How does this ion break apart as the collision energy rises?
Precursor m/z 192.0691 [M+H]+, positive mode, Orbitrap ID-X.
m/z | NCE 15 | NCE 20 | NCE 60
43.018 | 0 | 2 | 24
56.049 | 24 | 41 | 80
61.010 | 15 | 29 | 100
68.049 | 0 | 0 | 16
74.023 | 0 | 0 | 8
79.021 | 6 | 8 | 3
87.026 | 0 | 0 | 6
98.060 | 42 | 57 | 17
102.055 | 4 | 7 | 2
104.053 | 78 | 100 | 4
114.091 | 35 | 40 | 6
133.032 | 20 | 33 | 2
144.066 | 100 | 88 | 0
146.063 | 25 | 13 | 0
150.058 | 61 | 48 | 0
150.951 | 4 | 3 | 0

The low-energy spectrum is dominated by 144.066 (C6H10NO3+), the high-energy spectrum by 61.010 (C2H5S+).
Fragmentation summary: 150.058 C5H12NO2S+; 146.063 C6H12NOS+; 144.066 C6H10NO3+; 133.032 C5H9O2S+; 104.053 C4H10NS+; 98.060 C5H8NO+; 68.049 C4H6N+; 61.010 C2H5S+. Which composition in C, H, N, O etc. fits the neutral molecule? C7H13NO3S. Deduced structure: CSCCC(NC(C)=O)C(=O)O. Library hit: N-Acetyl-L-methionine.
